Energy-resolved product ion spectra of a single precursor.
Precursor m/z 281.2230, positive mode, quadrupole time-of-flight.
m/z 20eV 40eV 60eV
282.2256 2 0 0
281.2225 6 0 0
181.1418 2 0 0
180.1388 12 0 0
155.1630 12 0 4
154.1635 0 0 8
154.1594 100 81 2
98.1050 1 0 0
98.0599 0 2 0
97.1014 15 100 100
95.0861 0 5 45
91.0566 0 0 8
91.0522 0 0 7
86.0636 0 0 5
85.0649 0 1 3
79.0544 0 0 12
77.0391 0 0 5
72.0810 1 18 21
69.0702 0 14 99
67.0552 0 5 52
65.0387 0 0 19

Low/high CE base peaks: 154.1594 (C10H20N+) / 97.1014 (C7H13+).
adduct: [M+H]+
fragments: 180.1388 C11H18NO+; 154.1594 C10H20N+; 97.1014 C7H13+; 95.0861 C7H11+; 79.0544 C6H7+; 72.0810 C4H10N+; 69.0702 C5H9+; 67.0552 C5H7+
formula: C16H28N2O2
smiles: O=C(NC1CCOCC1)N(CC1CCCCC1)C1CC1
